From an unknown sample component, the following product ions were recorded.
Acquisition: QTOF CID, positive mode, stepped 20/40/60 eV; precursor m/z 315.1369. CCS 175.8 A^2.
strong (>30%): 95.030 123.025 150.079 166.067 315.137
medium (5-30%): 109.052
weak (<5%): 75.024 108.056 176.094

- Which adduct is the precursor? [M+H]+
- Provide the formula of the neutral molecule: C15H15FN6O
- Substructure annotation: amide; aniline nitrogen; benzene ring; pyrimidine; aryl fluoride
- Give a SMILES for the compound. Cc1cc(NCCNC(=O)c2cccc(F)c2)n2ncnc2n1
